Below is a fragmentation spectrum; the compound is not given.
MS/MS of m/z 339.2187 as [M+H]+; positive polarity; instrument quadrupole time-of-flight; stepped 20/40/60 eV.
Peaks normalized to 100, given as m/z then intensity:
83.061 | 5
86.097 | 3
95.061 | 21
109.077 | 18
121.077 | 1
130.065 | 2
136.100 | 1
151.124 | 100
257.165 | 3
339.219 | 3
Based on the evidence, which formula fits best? C20H26N4O. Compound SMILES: c12ccccc1c(CCC(=O)NC(c1cnn(C)c1)C(C)(C)C)c[nH]2. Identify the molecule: N-[2,2-dimethyl-1-(1-methyl-1H-pyrazol-4-yl)propyl]-3-(1H-indol-3-yl)propanamide.
